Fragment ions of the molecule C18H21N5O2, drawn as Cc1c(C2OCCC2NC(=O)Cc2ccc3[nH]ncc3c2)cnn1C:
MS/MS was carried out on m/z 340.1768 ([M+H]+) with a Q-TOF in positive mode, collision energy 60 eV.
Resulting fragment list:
77.039 <83> <C6H5+>
86.061 <24> <C4H8NO+>
95.061 <46> <C5H7N2+>
97.076 <39> <C5H9N2+>
103.055 <35>
104.050 <67> <C7H6N+>
109.077 <122> <C6H9N2+>
123.092 <33> <C7H11N2+>
131.061 <1000> <C8H7N2+>
135.093 <30> <C8H11N2+>
137.108 <22> <C8H13N2+>
147.092 <28> <C9H11N2+>
152.119 <31> <C8H14N3+>
164.119 <22> <C9H14N3+>
